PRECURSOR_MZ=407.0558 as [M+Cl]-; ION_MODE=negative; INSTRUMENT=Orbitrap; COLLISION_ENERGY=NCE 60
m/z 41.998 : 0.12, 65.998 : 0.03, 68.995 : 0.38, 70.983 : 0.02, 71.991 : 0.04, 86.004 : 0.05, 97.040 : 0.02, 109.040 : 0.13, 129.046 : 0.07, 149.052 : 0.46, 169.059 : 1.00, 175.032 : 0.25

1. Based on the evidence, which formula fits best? C15H15F3N4O2S
2. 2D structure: CC(NC(=O)Nc1csnc1-c1ccccc1)C(=O)NCC(F)(F)F
